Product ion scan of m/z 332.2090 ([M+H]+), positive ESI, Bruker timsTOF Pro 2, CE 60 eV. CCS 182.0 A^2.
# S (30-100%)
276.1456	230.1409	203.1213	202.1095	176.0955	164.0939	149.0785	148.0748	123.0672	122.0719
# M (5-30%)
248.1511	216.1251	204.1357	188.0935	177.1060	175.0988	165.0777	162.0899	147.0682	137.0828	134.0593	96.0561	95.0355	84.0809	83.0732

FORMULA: C17H25N5O2
SMILES: CCc1cc(N2CCCCC2C(=O)OC(C)(C)C)n2ncnc2n1
NAME: tert-butyl 1-{5-ethyl-[1,2,4]triazolo[1,5-a]pyrimidin-7-yl}piperidine-2-carboxylate
